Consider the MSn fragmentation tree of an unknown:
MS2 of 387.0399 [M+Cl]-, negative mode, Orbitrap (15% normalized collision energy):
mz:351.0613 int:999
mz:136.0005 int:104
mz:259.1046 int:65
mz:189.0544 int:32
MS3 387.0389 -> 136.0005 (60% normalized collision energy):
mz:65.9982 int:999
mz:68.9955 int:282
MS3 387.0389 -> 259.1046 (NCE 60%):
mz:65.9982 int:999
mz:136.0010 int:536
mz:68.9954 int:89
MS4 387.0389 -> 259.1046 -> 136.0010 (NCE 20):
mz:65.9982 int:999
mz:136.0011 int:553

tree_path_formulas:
C13H15ClF3N2O4S- -(C9H14ClNO3S)-> C4HF3NO-
Formula	C13H15F3N2O4S
Name	N-(3-METHYLBUTYL)-5-[5-(TRIFLUOROMETHYL)-1,2-OXAZOL-3-YL]FURAN-2-SULFONAMIDE
Smiles	CC(C)CCNS(=O)(=O)c1ccc(-c2cc(C(F)(F)F)on2)o1
